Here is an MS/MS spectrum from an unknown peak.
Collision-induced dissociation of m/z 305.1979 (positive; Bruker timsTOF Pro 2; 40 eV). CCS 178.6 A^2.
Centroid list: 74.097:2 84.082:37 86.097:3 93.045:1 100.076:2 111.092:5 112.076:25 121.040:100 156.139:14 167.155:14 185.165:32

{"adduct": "[M+H]+", "neutral_mass": "304.1899", "precursor_ion": "C16H25N4O2+", "fragments": "185.165 C10H21N2O+, 156.139 C9H18NO+, 121.040 C6H5N2O+, 112.076 C6H10NO+, 84.082 C5H10N+", "diagnostic_ions": "84.082 = tetrahydropyridinium (piperidine type)", "formula": "C16H24N4O2", "rdbe": "7", "groups": "amide, urea, pyridine, piperidine", "smiles": "C1(C(=O)NCC(C)C)CCCN(C(=O)Nc2ccncc2)C1"}
